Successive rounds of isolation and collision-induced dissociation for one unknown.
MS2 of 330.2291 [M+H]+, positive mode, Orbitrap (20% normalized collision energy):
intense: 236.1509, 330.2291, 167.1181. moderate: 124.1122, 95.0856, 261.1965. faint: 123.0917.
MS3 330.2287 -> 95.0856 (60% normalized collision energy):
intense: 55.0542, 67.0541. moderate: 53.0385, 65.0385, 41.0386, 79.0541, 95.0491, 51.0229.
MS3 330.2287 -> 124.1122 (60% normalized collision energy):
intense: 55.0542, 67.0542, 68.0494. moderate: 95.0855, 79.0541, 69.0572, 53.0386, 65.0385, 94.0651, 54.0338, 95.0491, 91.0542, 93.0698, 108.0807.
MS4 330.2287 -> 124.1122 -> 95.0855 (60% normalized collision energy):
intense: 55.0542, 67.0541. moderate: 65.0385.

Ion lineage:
C18H28N5O+ -(C11H17N5O)-> C7H11+
C18H28N5O+ -(C10H14N4O)-> C8H14N+ -(CH3N)-> C7H11+
1. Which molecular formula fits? C18H27N5O
2. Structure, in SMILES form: O=C(NC1CCCC12CC2)N1CC(Cn2cnnc2)C2(CCC2)C1
